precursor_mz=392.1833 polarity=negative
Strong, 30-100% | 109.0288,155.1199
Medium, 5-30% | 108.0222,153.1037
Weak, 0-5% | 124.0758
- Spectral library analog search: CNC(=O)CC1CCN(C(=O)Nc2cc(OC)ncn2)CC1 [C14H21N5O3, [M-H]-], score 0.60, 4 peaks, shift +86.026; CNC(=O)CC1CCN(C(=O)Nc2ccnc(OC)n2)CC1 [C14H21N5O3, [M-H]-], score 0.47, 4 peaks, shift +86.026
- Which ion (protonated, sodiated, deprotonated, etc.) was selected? [M+HCOO]-
- Monoisotopic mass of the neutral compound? 347.1845
- Formula: C18H25N3O4
- Structure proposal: C(NC(C)=O)C1CCN(C(=O)NCC2COc3ccccc3O2)CC1
- MS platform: Bruker timsTOF Pro 2
- Energy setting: 60 eV
- Collision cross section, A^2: 195.6
